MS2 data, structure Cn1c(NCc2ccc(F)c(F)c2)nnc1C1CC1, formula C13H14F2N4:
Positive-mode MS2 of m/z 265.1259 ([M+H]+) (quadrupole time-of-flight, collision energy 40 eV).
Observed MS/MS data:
mz,intensity,formula
81.046,3,
101.020,4,
107.030,3,C7H4F+
123.067,15,C5H7N4+
127.036,100,C7H5F2+
137.083,5,C6H9N4+
138.090,4,C6H10N4+
245.121,3,C13H14FN4+
